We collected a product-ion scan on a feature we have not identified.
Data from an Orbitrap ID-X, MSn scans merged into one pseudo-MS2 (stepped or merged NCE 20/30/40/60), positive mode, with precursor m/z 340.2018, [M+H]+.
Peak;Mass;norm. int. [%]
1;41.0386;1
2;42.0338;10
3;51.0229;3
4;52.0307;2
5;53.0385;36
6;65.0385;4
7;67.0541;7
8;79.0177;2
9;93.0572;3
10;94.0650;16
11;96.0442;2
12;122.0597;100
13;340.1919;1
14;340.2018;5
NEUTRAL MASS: 339.1947
FORMULA: C20H25N3O2
GROUPS: amide; methoxy; tertiary amine; benzene ring; pyridine; piperazine
SMILES: COc1ccc(CN2CCN(C(=O)CCc3ccccc3)CC2)cn1
NAME: 1-{4-[(6-METHOXYPYRIDIN-3-YL)METHYL]PIPERAZIN-1-YL}-3-PHENYLPROPAN-1-ONE
